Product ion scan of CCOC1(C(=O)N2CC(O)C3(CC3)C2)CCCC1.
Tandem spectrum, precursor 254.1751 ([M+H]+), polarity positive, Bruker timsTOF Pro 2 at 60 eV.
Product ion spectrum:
(96.0813, 36), (95.0498, 80), (94.0657, 37), (85.0656, 21), (81.0703, 8), (81.0581, 14), (80.0499, 23), (79.0543, 24), (77.0392, 100), (68.0501, 9), (67.0548, 63), (65.0392, 14)
